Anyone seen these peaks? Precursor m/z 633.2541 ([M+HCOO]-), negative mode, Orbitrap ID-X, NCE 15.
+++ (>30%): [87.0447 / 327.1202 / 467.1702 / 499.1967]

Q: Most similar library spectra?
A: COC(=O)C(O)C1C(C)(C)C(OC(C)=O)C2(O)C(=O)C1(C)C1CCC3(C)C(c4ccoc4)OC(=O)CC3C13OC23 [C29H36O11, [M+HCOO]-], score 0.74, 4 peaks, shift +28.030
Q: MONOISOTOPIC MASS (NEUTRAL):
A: 588.2571
Q: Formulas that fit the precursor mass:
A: C31H40O11 (-2.0 ppm), C28H46ClF4O2PS (-3.7 ppm), C23H38FN8O7P (-4.4 ppm); 272 CHNOPSFCl formulas within 5 ppm
Q: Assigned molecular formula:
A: C31H40O11
Q: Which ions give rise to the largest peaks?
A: 499.1967 C27H31O9-, 467.1702 C26H27O8-, 87.0447 C4H7O2-
Q: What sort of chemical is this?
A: Triterpenoids
Q: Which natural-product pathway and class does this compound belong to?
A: Terpenoids > Triterpenoids
Q: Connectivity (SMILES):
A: COC(=O)C(O)C1C(C)(C)C(OC(=O)C(C)C)C2(O)C(=O)C1(C)C1CCC3(C)C(c4ccoc4)OC(=O)CC3C13OC23
Q: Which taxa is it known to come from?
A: Swietenia humilis, Swietenia macrophylla
